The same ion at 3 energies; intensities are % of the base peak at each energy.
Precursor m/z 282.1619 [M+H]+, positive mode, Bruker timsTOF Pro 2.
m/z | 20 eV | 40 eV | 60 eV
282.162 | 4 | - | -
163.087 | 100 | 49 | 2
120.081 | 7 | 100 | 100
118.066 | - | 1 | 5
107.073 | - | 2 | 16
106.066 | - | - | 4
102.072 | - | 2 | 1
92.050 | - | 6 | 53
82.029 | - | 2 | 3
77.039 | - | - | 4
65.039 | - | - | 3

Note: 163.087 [C9H11N2O+] is the top peak at low CE, replaced by 120.081 [C8H10N+] once the energy is high.
What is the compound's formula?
C14H20FN3O2
Which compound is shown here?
4-fluoro-2-(hydroxymethyl)-N-[2-(3-methylpyridin-2-yl)ethyl]pyrrolidine-1-carboxamide
Identify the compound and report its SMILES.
Cc1cccnc1CCNC(=O)N1CC(F)CC1CO
